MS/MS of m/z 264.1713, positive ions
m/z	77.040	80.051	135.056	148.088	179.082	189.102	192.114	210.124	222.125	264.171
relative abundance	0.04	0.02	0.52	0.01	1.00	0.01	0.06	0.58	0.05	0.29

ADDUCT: [M+H]+
FORMULA: C14H21N3O2
RDBE: 6
SMILES: CC1Cc2c(C(=O)N(C)CC3CC3)n[nH]c2C(C)O1
INSTRUMENT: Bruker timsTOF Pro 2
COLLISION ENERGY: 20/40/60 eV combined
CCS: 162.7
